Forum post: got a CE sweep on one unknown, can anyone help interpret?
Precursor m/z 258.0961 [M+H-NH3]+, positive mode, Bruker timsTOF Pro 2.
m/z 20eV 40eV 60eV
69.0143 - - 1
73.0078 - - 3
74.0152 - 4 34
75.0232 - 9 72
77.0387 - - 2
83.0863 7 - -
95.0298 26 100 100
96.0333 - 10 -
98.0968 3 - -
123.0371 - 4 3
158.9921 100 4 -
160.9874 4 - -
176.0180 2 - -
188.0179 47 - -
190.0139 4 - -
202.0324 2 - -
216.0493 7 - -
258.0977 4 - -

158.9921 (C6H4FO2S+) rules the low-energy spectrum, and 95.0298 (C6H4F+) rules the high-energy one.
Give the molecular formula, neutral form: C12H19FN2O2S
Any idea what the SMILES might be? CCC(N)(CC)CNS(=O)(=O)c1cccc(F)c1
